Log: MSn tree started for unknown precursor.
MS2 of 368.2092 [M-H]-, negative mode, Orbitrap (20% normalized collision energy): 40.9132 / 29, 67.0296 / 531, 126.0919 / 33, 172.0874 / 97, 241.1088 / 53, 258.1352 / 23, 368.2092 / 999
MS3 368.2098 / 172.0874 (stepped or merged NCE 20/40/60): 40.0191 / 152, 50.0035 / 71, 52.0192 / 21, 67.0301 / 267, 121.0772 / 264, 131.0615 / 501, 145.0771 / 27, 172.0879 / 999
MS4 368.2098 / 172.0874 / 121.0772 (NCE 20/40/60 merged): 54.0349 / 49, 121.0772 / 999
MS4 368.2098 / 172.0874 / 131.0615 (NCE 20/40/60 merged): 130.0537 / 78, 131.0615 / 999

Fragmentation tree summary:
C20H26N5O2-, minus C10H16N2O2 gives C10H10N3-, minus C3HN gives C7H9N2-
C20H26N5O2-, minus C10H16N2O2 gives C10H10N3-, minus C2H3N gives C8H7N2-
FORMULA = C20H27N5O2
SMILES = CC(CC(=O)NCc1cccnc1-n1ccnc1)NC(=O)C1CCCCC1
